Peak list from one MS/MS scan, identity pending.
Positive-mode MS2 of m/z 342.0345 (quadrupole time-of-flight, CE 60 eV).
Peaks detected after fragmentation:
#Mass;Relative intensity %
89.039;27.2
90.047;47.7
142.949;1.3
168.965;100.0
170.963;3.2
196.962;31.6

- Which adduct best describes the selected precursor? [M+H]+
- Which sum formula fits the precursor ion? C14H17BrNO4+
- What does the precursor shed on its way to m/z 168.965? C7H11NO4
- Top-ranked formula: C14H16BrNO4
- 2D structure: COC(=O)C1CN(C(=O)c2ccc(Br)c(C)c2)CCO1
